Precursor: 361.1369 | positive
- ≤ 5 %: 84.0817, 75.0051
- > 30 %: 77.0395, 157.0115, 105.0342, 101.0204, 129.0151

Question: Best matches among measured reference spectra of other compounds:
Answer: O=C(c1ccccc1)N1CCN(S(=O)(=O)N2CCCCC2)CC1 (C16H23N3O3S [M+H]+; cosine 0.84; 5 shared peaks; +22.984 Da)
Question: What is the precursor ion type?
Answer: [M+H]+
Question: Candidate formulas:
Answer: C19H18F2N2O3 (+3.0 ppm), C13H20N4O8 (+4.2 ppm), C14H27ClFO5P (+7.7 ppm); 95 CHNOPSFCl formulas within 10 ppm
Question: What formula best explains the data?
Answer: C19H18F2N2O3
Question: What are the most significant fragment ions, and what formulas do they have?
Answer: 157.0115 C7H3F2O2+, 129.0151 C6H3F2O+, 101.0204 C5H3F2+
Question: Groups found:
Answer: amide, phenol, benzene ring, piperidine, aryl fluoride
Question: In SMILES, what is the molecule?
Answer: O=C(NC1CCN(C(=O)c2cc(F)c(O)c(F)c2)CC1)c1ccccc1
Question: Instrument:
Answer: Bruker timsTOF Pro 2
Question: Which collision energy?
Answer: 60 eV
Question: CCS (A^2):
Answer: 185.0
